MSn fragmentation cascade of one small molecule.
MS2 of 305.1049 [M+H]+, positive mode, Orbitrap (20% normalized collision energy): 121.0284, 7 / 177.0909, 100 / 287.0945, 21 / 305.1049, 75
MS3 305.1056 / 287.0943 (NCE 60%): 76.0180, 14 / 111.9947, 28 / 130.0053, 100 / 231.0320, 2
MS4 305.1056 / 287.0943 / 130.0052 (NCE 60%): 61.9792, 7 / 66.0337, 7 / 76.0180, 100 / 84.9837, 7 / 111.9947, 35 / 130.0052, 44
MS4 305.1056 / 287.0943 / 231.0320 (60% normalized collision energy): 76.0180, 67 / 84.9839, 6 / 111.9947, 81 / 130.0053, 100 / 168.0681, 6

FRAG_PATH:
C16H18ClN2O2+, minus H2O gives C16H16ClN2O+, minus C4H8 gives C12H8ClN2O+
{"formula": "C16H17ClN2O2", "name": "4-butoxy-N-(5-chloropyridin-2-yl)benzamide", "smiles": "CCCCOc1ccc(C(=O)Nc2ccc(Cl)cn2)cc1"}
